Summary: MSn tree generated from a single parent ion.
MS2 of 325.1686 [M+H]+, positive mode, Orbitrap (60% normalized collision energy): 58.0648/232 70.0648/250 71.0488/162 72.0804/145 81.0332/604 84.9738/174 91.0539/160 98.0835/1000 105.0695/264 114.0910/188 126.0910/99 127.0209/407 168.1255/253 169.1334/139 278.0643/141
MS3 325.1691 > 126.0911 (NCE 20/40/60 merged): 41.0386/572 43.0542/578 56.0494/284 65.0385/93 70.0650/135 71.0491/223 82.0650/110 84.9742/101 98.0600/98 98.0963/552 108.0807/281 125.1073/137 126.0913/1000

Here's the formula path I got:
C15H25N4O2S+ -(C8H13N3OS)-> C7H12NO+
{"formula": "C15H24N4O2S", "smiles": "CCCc1nnsc1C(=O)N1CCCN(C2CCOC2)CC1"}
